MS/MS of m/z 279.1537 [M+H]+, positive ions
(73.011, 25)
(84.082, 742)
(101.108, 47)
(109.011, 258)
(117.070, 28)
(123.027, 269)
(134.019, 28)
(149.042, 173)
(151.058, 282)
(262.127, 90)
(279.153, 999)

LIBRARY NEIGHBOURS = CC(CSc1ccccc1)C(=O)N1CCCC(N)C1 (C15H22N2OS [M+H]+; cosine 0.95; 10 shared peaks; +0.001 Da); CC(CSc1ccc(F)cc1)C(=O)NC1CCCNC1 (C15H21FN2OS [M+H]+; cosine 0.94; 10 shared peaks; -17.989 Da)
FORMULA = C15H22N2OS
FRAGMENTS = 151.058 C9H11S+; 149.042 C9H9S+; 123.027 C7H7S+; 109.011 C6H5S+; 84.082 C5H10N+
GROUPS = amide, secondary amine, thioether, benzene ring, piperidine
SMILES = CC(CSc1ccccc1)C(=O)NC1CCCNC1
INSTRUMENT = Bruker timsTOF Pro 2
COLLISION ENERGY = 20/40/60 eV combined
